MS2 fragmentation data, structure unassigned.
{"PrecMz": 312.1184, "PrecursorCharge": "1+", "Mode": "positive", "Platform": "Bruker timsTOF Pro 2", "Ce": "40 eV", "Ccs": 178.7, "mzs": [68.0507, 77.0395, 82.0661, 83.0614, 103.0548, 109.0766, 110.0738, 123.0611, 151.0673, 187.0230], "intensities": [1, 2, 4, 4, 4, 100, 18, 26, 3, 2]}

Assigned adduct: [M+H]+. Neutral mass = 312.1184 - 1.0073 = 311.1111 Da.
Accurate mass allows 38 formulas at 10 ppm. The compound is C14H18FN3O2S (+2.4 ppm, 7 rings plus double bonds).
Main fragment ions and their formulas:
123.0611 C8H8F+, loss of C6H11N3O2S
83.0614 C4H7N2+, loss of C10H12FNO2S
So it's Cc1cc(S(=O)(=O)NC(C)c2cnn(C)c2)cc(C)c1F, which fits C14H18FN3O2S.
